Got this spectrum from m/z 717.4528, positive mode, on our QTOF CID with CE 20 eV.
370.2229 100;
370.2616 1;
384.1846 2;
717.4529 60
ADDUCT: [2M+Na]+
FORMULA: C18H29N5O2
